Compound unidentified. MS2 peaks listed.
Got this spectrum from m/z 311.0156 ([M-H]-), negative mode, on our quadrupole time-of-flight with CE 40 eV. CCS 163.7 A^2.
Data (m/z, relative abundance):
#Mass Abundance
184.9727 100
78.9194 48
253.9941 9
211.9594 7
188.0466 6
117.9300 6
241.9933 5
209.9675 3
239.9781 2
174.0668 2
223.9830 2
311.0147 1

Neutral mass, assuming [M-H]-: 311.0156 + 1.0073 = 312.0229 Da.
Allowing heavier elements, C11H13BrN4O2 fits at +2.2 ppm (RDBE 7).
Proposed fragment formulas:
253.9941 C9H9BrN3O-, loss of C2H3NO
241.9933 C8H9BrN3O-, loss of C3H3NO
211.9594 C7H5BrN2O-, loss of C4H7N2O
188.0466 C9H6N3O2-, loss of C2H6BrN
184.9727 C6H6BrN2-, loss of C5H6N2O2
78.9194 Br-, loss of C11H12N4O2; bromide
Portions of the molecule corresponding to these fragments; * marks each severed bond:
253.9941 *CN(C*)C(=O)c1[nH]nc(C2CC2)c1Br
211.9594 *C(=O)c1[nH]nc(C2CC2)c1Br
184.9727 *c1[nH]nc(C2CC2)c1Br
So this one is 1-(4-bromo-3-cyclopropyl-1H-pyrazole-5-carbonyl)-3-methylimidazolidin-4-one, C11H13BrN4O2, with SMILES CN1CN(C(=O)c2[nH]nc(C3CC3)c2Br)CC1=O.
